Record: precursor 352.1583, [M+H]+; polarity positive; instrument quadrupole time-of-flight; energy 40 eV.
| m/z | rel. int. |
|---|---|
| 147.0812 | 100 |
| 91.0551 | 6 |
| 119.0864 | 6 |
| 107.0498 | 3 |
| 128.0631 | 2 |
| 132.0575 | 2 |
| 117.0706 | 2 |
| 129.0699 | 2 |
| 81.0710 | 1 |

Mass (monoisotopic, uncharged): 351.1504. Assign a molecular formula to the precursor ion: C18H26NO4S+. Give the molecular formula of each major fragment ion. 147.0812 C10H11O+; 119.0864 C9H11+; 91.0551 C7H7+. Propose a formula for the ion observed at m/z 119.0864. C9H11+. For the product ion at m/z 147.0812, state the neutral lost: C8H15NO3S. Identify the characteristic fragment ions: 107.0498 = hydroxybenzyl, 91.0551 = benzyl/tropylium. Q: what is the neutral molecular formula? C18H25NO4S. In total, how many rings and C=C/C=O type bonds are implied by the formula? 7. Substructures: sulfonamide; benzene ring. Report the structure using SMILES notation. O1CCN(S(=O)(=O)CCc2ccc3c(c2)CCO3)CC2(CCC2)C1.
